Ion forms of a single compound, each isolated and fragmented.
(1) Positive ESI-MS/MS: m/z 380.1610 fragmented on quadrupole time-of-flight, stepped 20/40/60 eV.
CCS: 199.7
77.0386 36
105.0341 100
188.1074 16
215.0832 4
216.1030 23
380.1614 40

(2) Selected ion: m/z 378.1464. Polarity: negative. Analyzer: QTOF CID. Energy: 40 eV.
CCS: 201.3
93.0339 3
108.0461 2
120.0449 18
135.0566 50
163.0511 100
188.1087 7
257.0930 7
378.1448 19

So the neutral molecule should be 379.1537 from 380.1610 as [M+H]+; 379.1537 from 378.1464 as [M-H]-.
FORMULA: C21H21N3O4
FRAGMENTS: from the [M-H]- precursor, 257.0930 C14H13N2O3-, 188.1087 C12H14NO-, 163.0511 C8H7N2O2-, 135.0566 C7H7N2O-, 120.0449 C7H6NO-
NAME: 1-benzoyl-N-(3-methyl-2-oxo-2,3-dihydro-1,3-benzoxazol-5-yl)piperidine-4-carboxamide
SMILES: Cn1c(=O)oc2ccc(NC(=O)C3CCN(C(=O)c4ccccc4)CC3)cc21
